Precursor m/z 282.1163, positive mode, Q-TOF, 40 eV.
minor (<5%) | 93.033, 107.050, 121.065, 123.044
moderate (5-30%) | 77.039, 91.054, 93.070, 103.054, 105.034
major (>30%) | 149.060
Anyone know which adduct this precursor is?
[M+H]+
Neutral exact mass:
281.1086
Formula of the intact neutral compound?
C14H19NO3S
Assigned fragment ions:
149.060 C9H9O2+, 105.034 C7H5O+, 103.054 C8H7+, 91.054 C7H7+, 77.039 C6H5+
Which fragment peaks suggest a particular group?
91.054 = benzyl/tropylium; 77.039 = phenyl
Does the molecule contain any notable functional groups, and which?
amide; thioether; benzene ring
Q: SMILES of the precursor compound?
CC(C)NC(=O)CSCc1cccc2c1OCCO2
